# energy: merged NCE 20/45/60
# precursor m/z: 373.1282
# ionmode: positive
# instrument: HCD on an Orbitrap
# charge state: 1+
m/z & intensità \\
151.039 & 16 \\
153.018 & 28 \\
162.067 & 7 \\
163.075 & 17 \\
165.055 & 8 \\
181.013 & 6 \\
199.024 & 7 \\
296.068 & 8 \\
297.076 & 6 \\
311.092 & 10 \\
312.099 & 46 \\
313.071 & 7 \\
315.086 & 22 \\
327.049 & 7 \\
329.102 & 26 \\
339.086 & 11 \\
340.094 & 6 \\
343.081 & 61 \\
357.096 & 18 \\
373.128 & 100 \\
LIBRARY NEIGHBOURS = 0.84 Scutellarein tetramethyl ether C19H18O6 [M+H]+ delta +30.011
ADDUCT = [M+H]+
FORMULA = C20H20O7
CLASS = Phenylpropanoids and polyketides > Flavonoids > O-methylated flavonoids
SMILES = COc1ccc(-c2cc(=O)c3c(OC)c(OC)c(OC)cc3o2)cc1OC
NAME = Sinensetin
MAIN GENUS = Citrus
